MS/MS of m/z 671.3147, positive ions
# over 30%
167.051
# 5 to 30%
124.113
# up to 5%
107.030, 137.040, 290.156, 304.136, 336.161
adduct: [2M+H]+
formula: C18H22FNO4
fragments: 290.156 C17H21FNO2+; 137.040 C8H6FO+; 124.113 C8H14N+
rdbe: 8
groups: carboxylic acid, amide, methoxy, benzene ring, pyrrolidine, aryl fluoride
smiles: c1(C(=O)N2C(C(=O)O)CC3CCCCC32)ccc(F)c(COC)c1
instrument: Bruker timsTOF Pro 2
collision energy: 60 eV
ccs: 253.1
